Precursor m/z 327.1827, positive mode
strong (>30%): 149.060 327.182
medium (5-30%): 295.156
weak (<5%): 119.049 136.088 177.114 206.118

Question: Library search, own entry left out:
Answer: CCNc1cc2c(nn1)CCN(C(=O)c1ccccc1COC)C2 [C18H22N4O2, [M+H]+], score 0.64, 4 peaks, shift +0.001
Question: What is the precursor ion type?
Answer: [M+H]+
Question: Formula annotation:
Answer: C18H22N4O2
Question: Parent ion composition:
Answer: C18H23N4O2+
Question: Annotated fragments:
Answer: 295.156 C17H19N4O+, 149.060 C9H9O2+
Question: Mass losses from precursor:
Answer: CH4O (methanol) to 295.156
Question: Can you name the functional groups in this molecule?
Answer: amide, methoxy, benzene ring, pyrimidine
Question: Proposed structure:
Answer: COCc1cccc(C(=O)N2CCCN(c3ncccn3)CC2)c1
Question: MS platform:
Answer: Bruker timsTOF Pro 2
Question: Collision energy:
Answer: 20 eV
Question: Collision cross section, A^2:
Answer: 171.8
